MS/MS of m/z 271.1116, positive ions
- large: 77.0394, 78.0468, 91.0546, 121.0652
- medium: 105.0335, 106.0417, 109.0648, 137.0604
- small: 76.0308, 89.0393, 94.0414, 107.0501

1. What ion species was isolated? [M+H]+
2. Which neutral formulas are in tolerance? C12H18N2O3S (+1.9 ppm), C15H14F4 (+4.3 ppm), C8H17F2N4O2P (-5.2 ppm), C9H16F2N2O5 (+5.9 ppm), C12H21ClF2S (+8.4 ppm); 27 CHNOPSFCl formulas within 10 ppm
3. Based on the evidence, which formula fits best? C12H18N2O3S
4. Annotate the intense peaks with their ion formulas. 121.0652 C8H9O+, 106.0417 C7H6O+, 91.0546 C7H7+, 78.0468 C6H6+, 77.0394 C6H5+
5. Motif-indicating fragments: 77.0394 = phenyl
6. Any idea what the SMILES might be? COc1ccc(S(=O)(=O)N2CCC(N)C2)c(C)c1
7. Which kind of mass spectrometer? Bruker timsTOF Pro 2
8. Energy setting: 60 eV
9. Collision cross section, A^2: 162.9
